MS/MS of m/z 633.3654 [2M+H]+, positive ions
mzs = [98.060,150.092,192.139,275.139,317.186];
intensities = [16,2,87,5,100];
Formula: C18H24N2O3
Fragments: 317.186 C18H25N2O3+, 192.139 C12H18NO+, 98.060 C5H8NO+
Smiles: CC(C)Oc1ccc2c(c1)CCCN2C(=O)C1CCCC(=O)N1
Instrument: Bruker timsTOF Pro 2
Collision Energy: 40 eV
Ccs: 258.5
